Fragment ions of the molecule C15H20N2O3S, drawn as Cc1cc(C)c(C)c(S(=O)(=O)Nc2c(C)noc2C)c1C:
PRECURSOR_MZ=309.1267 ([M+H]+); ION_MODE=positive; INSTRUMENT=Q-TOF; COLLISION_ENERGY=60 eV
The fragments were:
**abundant (over 30%)** 91.0545	105.0702	117.0703	77.0389	115.0544	79.0545	103.0545
**less abundant (5 to 30%)** 133.1015
CCS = 169.8
